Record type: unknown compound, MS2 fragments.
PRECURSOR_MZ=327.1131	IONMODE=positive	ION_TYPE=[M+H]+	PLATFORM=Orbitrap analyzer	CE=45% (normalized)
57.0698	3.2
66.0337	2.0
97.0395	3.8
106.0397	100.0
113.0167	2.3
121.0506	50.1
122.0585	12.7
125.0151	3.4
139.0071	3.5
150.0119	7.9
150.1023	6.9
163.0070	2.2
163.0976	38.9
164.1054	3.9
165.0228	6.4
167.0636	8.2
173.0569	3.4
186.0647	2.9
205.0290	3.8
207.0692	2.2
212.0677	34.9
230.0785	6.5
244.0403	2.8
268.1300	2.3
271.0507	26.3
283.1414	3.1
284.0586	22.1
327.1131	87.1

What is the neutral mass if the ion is [M+H]+? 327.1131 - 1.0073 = 326.1058 Da.
Filtering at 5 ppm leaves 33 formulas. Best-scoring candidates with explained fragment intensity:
C14H14N8S -1.2 ppm, 96%
C8H13F3N8O3 -1.4 ppm, 83%
C9H17F2N6O3P -2.9 ppm, 83%
C14H14N8S accounts for the largest share of fragment intensity and is selected (-1.2 ppm, RDBE 12).
Subformula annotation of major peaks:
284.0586 C11H8N8S+, loss of C3H7
271.0507 C10H7N8S+, loss of butene (C4H8)
205.0290 C7H5N6S+, loss of C7H10N2
57.0698 C4H9+, loss of C10H6N8S; butyl cation
Portions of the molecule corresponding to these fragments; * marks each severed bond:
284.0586 *Cc1cc(-c2nn3c(-c4cnccn4)nnc3s2)n[nH]1
271.0507 *c1cc(-c2nn3c(-c4cnccn4)nnc3s2)n[nH]1
205.0290 *c1nn2c(-c3cnccn3)nnc2s1
57.0698 *CC(C)C
The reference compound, CC(C)Cc1cc(-c2nn3c(-c4cnccn4)nnc3s2)n[nH]1, has the formula C14H14N8S.
